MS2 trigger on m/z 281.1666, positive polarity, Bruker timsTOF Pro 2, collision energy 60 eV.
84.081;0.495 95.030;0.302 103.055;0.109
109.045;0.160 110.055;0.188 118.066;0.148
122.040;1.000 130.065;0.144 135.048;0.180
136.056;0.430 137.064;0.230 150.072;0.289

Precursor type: [M+H]+. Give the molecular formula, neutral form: C15H21FN2O2. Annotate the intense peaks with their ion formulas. 136.056 C8H7FN+; 122.040 C7H5FN+; 84.081 C5H10N+. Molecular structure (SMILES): c1ccc(F)c(NC2CCN(C(=O)CCOC)CC2)c1. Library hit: 1-{4-[(2-fluorophenyl)amino]piperidin-1-yl}-3-methoxypropan-1-one.
